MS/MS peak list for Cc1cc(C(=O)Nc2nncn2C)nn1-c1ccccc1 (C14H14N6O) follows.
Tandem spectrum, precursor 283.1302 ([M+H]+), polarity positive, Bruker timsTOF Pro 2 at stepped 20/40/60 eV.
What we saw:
strong (>30%): 185.071 [C11H9N2O+] 283.131 [C14H15N6O+]
medium (5-30%): 142.053 [C9H6N2+] 89.039 116.050 159.092 [C10H11N2+] 130.065
weak (<5%): 115.042
